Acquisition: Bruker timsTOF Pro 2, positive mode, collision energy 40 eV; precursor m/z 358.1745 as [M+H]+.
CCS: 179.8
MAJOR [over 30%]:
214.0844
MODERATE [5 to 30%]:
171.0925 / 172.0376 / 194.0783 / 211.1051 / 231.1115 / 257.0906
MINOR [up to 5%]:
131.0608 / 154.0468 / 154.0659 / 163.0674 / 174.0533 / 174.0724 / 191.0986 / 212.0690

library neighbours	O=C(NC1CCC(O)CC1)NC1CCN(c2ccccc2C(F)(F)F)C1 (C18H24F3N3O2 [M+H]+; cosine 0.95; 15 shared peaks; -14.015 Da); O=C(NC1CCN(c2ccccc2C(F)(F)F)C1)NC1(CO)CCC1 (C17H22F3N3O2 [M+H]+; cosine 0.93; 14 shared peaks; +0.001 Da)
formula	C17H22F3N3O2
name	1-(oxan-4-yl)-3-{1-[2-(trifluoromethyl)phenyl]pyrrolidin-3-yl}urea
smiles	O=C(NC1CCOCC1)NC1CCN(c2ccccc2C(F)(F)F)C1
